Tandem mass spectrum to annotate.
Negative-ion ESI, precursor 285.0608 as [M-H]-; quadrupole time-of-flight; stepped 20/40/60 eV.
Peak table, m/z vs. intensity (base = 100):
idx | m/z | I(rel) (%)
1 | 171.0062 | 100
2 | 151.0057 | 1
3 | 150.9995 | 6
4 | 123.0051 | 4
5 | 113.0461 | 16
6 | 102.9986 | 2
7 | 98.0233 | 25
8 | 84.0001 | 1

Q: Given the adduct [M-H]-, what is the neutral mass? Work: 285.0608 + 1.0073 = 286.0681 Da.
Formula: C11H9F3N4O2, +1.1 ppm, RDBE 8 (one of 43 candidates at 10 ppm).
Consistent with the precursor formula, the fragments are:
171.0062 C8H2F3O-, loss of C3H6N4O
150.9995 C8HF2O-, loss of C3H7FN4O
123.0051 C7HF2-, loss of C4H7FN4O2
113.0461 C3H5N4O-, loss of C8H3F3O
Output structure COc1nc(NC(=O)Cc2cc(F)c(F)cc2F)n[nH]1, formula C11H9F3N4O2.
